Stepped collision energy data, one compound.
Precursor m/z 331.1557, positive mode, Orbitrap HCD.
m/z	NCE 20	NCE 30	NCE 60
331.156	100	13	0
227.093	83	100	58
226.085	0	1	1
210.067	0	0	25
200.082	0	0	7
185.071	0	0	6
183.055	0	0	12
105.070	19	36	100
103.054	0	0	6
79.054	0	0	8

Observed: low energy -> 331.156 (C20H19N4O+) base peak; high energy -> 105.070 (C8H9+) base peak.
- In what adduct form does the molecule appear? [M+H]+
- Peak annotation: 227.093 C12H11N4O+; 210.067 C12H8N3O+; 105.070 C8H9+
- Formula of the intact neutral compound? C20H18N4O
- How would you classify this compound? Pyrroles / Substituted pyrroles
- Structure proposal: CC(Nc1ncnc2[nH]c(-c3ccc(O)cc3)cc12)c1ccccc1
